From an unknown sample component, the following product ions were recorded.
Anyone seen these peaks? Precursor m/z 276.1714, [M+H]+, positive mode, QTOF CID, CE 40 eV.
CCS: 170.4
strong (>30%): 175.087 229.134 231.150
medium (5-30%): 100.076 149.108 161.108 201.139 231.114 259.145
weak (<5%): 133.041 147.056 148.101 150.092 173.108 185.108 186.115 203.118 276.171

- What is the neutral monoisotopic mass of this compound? 275.1634
- The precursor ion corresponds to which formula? C15H22N3O2+
- Fragmentation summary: 231.150 C14H19N2O+, 229.134 C14H17N2O+, 175.087 C10H11N2O+
- Peak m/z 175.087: C10H11N2O+
- Precursor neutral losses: CH3NO (formamide (or NH3 + CO)) to 231.150
- What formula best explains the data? C15H21N3O2
- Double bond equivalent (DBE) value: 7
- Functional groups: amide; primary amine; pyridine
- Predicted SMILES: NC1(C(=O)Nc2cnc3c(c2)CCCC3)CCOCC1
